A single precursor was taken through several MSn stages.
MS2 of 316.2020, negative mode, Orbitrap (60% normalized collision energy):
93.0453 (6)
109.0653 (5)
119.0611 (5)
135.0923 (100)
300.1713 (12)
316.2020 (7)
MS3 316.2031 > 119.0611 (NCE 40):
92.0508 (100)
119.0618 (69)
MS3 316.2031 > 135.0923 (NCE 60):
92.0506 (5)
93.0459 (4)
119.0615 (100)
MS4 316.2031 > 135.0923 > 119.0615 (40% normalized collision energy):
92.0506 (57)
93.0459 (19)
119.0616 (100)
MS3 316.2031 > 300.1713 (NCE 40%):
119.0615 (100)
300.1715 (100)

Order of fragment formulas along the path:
C18H26N3O2- -(C11H19NO2)-> C7H7N2-
C18H26N3O2- -(C10H15NO2)-> C8H11N2- -(CH4)-> C7H7N2-
C18H26N3O2- -(CH4)-> C17H22N3O2-
- Adduct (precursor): [M-H]-
- What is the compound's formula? C18H27N3O2
- Please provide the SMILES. n1cc(NC(=O)C2CCC(C(=O)N(C)C)CC2)cc(C(C)C)c1
